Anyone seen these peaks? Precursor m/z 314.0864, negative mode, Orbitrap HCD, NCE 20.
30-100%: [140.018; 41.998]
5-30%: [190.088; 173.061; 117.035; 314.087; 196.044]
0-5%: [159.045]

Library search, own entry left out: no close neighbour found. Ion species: [M-H]-. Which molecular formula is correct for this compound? C17H17NO3S. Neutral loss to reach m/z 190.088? C6H4OS. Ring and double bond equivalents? 10. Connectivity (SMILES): O=C(Cc1cccs1)NCCC(O)c1cc2ccccc2o1.
